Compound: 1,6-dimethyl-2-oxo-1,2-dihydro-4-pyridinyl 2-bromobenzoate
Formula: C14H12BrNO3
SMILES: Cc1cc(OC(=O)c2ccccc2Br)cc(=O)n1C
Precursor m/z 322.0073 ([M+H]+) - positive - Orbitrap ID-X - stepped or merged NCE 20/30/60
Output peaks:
182.9439 / 100 [C7H4BrO+] | 322.0072 / 30 [C14H13BrNO3+] | 94.0409 / 12 [C6H6O+] | 172.9593 / 5 [C6H6BrO+]
